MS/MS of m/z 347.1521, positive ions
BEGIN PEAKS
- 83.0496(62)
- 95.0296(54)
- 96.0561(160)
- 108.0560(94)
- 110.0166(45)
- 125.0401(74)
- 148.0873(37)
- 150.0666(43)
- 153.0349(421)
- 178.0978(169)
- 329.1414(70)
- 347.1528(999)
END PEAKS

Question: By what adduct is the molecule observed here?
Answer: [M+H]+
Question: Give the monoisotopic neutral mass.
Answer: 346.1441
Question: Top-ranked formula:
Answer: C17H19FN4O3
Question: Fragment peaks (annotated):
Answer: 178.0978 C9H12N3O+, 153.0349 C8H6FO2+, 96.0561 C4H6N3+
Question: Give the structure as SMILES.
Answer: COc1cccc(C(=O)NC2CCOCC2Nc2ccncn2)c1F
Question: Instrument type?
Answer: Bruker timsTOF Pro 2
Question: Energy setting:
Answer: 20/40/60 eV combined
Question: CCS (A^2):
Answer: 186.0
